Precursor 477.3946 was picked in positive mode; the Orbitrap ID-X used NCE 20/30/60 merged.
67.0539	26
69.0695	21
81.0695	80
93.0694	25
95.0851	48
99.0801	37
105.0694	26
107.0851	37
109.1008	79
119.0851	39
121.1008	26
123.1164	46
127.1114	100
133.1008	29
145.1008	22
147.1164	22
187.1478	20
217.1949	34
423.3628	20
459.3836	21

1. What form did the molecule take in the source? [M+H]+
2. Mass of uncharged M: 476.3866
3. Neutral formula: C30H52O4
4. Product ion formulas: 127.1114 C8H15O+; 123.1164 C9H15+; 119.0851 C9H11+; 109.1008 C8H13+; 107.0851 C8H11+; 99.0801 C6H11O+; 95.0851 C7H11+; 81.0695 C6H9+
5. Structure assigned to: Panaxatriol
6. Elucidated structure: CC1(C)C(O)CCC2(C)C1C(O)CC1(C)C2CC(O)C2C(C3(C)CCCC(C)(C)O3)CCC21C
7. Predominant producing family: Araliaceae
